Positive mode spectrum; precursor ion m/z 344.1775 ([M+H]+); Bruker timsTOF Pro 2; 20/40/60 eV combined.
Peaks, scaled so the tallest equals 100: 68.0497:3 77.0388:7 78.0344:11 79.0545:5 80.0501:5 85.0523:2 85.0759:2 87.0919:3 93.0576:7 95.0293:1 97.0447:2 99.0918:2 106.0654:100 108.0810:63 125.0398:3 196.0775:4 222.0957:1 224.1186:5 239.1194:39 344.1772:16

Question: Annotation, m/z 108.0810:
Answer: C7H10N+
Question: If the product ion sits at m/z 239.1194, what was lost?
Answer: C7H7N
Question: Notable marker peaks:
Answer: 77.0388 = phenyl
Question: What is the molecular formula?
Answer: C19H22FN3O2
Question: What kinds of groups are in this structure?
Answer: amide, tertiary amine, benzene ring, pyridine, piperazine, aryl fluoride
Question: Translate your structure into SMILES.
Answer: c1(F)ccccc1OCC(=O)N1CCN(C(C)c2cccnc2)CC1
